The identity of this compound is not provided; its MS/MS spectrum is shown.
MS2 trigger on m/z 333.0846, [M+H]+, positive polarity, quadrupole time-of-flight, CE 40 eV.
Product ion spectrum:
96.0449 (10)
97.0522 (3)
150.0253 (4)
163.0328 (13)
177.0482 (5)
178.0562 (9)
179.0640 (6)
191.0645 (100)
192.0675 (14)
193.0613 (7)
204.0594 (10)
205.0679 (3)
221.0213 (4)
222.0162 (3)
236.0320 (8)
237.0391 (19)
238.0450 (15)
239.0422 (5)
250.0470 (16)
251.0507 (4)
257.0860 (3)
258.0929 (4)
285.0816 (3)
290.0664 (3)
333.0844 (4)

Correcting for [M+H]+, the parent compound comes out at 333.0846 - 1.0073 = 332.0773 Da.
Of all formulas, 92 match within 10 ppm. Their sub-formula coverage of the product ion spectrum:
C12H17FN4O2S2 -1.1 ppm, 100%
C15H16N4OS2 +2.3 ppm, 100%
C13H18FN2O3PS +4.1 ppm, 100%
Tie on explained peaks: C15H16N4OS2 vs C12H17FN4O2S2. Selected C15H16N4OS2 at +2.3 ppm, RDBE 10.
Consistent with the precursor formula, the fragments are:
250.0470 C11H12N3S2+, loss of C4H5NO
236.0320 C10H10N3S2+, loss of C5H7NO
204.0594 C10H10N3S+, loss of C5H7NOS
191.0645 C10H11N2S+, loss of C5H6N2OS
96.0449 C5H6NO+, loss of C10H11N3S2
Suggested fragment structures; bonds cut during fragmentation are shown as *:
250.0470 *CSc1nc(N)c2c3c(sc2n1)CCCC3
236.0320 *Sc1nc(N)c2c3c(sc2n1)CCCC3
204.0594 *c1nc(N)c2c3c(sc2n1)CCCC3
191.0645 *c1nc(*)c2c3c(sc2n1)CCCC3
Verdict: Cc1cc(CSc2nc(N)c3c4c(sc3n2)CCCC4)no1 (formula C15H16N4OS2).
